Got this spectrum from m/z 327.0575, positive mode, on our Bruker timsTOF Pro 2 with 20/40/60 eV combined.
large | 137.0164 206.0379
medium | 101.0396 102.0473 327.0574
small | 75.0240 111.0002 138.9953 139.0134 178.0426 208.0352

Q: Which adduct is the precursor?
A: [M+H]+
Q: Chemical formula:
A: C14H15ClN2O3S
Q: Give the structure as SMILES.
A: Cc1nc(CN2CCCS2(=O)=O)oc1-c1ccc(Cl)cc1
